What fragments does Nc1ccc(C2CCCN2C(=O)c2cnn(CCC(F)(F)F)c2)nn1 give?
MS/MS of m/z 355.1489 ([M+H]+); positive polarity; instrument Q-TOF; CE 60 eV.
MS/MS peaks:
[77.0383 (6) 78.0337 (3) 80.0493 (3) 94.0647 (4) 95.0240 (100) 104.0498 (6) 106.0531 (4) 106.0649 (3) 121.0759 (6) 131.0606 (14) 132.0561 (2) 133.0639 (69) 146.0717 (12) 148.0874 (28) 191.0433 (45)]
